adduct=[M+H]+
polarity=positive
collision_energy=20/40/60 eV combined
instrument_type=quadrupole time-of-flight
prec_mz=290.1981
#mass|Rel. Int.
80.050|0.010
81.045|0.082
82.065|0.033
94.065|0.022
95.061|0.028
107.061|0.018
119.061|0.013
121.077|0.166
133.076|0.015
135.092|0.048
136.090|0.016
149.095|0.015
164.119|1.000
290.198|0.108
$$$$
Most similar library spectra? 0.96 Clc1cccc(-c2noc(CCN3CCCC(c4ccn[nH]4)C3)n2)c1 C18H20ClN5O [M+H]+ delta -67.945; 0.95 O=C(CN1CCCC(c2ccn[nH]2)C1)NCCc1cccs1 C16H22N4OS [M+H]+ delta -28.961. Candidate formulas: C15H23N5O (+1.9 ppm), C15H31NS2 (+3.6 ppm), C13H28N3O2P (-3.8 ppm), C14H27NO5 (+6.6 ppm); 8 CHNOPSFCl formulas within 10 ppm. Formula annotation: C15H23N5O. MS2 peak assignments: 164.119 C9H14N3+; 135.092 C8H11N2+; 121.077 C7H9N2+; 82.065 C5H8N+; 81.045 C4H5N2+. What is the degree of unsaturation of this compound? 7. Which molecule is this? 1-[(5-tert-butyl-1,3,4-oxadiazol-2-yl)methyl]-3-(1H-pyrazol-5-yl)piperidine. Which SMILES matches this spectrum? N1(Cc2nnc(C(C)(C)C)o2)CCCC(c2ccn[nH]2)C1.
